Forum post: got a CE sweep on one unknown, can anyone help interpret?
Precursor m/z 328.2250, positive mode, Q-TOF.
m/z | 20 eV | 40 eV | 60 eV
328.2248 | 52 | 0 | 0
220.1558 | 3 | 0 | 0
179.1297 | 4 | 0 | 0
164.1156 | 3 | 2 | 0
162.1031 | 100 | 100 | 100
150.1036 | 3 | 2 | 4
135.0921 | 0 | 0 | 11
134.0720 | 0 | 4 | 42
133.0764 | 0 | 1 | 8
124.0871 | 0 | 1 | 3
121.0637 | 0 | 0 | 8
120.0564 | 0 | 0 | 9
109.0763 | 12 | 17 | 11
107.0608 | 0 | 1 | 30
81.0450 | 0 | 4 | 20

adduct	[M+H]+
fragments	162.1031 C9H12N3+, 135.0921 C8H11N2+, 134.0720 C7H8N3+, 109.0763 C6H9N2+, 107.0608 C6H7N2+, 81.0450 C4H5N2+
formula	C17H25N7
smiles	C1CC(NCc2cnc(N3CCCC3)nc2)Cn2nc(CC)nc21
